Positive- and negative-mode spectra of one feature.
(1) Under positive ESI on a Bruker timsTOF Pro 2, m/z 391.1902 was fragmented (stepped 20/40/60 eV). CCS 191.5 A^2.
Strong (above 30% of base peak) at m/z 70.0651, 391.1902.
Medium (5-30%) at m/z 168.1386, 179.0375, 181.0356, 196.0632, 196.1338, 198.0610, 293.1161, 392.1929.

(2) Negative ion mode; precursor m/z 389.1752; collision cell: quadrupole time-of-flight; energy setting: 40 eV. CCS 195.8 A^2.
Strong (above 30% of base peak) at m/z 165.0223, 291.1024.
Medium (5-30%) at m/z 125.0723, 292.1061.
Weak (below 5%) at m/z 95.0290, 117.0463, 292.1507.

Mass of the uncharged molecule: 390.1829 from 391.1902 as [M+H]+, 390.1825 from 389.1752 as [M-H]-.
1. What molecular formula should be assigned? C20H27ClN4O2
2. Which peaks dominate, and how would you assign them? from the [M-H]- precursor, 291.1024 C14H16ClN4O-; 165.0223 C8H6ClN2-; 125.0723 C6H9N2O-
3. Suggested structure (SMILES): Cn1c(CNC(=O)C2CCCN2C(=O)CC(C)(C)C)nc2cccc(Cl)c21
